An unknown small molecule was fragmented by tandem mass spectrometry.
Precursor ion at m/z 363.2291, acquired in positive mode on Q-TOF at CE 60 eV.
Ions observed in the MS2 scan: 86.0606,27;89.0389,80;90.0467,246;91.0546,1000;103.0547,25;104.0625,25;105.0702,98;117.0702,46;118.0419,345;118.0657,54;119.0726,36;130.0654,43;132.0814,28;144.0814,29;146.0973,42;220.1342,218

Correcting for [M+H]+, the parent compound comes out at 363.2291 - 1.0073 = 362.2218 Da.
The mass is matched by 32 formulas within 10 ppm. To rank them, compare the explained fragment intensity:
C20H30N2O4 +3.5 ppm, 98%
C18H27FN6O -3.4 ppm, 89%
C25H30O2 -7.6 ppm, 80%
C14H31N6O3P +6.3 ppm, 74%
Taking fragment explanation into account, C20H30N2O4 ranks highest (+3.5 ppm; RDBE 7).
Fragments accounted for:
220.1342 C13H18NO2+, loss of C7H13NO2
146.0973 C10H12N+, loss of C10H19NO4
130.0654 C9H8N+, loss of C11H23NO4
118.0657 C8H8N+, loss of C12H23NO4
118.0419 C8H6O+, loss of C12H25N2O3
117.0702 C9H9+, loss of C11H22N2O4
91.0546 C7H7+, loss of C13H24N2O4; benzyl/tropylium
90.0467 C7H6+, loss of C13H25N2O4
89.0389 C7H5+, loss of C13H26N2O4
Portions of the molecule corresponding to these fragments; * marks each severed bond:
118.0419 *Cc1ccc(C(*)=O)cc1
91.0546 *Cc1ccc(*)cc1
90.0467 *Cc1ccc(*)cc1
89.0389 *Cc1ccc(*)cc1
Assigned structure CC1CN(Cc2ccc(C(=O)N3CC(C)OC(CO)C3)cc2)CC(C)O1; molecular formula C20H30N2O4.
